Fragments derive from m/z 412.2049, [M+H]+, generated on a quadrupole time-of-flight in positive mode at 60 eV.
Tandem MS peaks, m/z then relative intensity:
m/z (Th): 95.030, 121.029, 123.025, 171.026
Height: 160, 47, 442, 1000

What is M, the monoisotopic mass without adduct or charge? 411.1970
Precursor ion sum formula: C20H28F2N3O4+
Fragmentation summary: 171.026 C8H5F2O2+; 95.030 C6H4F+
Any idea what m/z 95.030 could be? C6H4F+
Which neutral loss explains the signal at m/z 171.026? C12H23N3O2
What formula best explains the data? C20H27F2N3O4
Rings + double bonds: 8
Groups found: amide; methoxy; tertiary amine; benzene ring; piperazine; pyrrolidine
Annotation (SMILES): COCCN1CCN(C(=O)C2CCCN2C(=O)c2ccccc2OC(F)F)CC1
